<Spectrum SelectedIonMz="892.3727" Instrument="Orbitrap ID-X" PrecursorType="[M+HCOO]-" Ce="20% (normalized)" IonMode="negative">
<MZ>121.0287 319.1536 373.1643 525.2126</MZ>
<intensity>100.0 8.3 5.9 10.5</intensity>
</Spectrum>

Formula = C46H57NO14
Class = Prenol lipids
Smiles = CCCCCC(=O)NC(c1ccccc1)C(O)C(=O)OC1CC2(O)C(OC(=O)c3ccccc3)C3C4(OC(C)=O)COC4CC(O)C3(C)C(=O)C(OC(C)=O)C(=C1C)C2(C)C
Name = Taxol C
Main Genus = Taxus
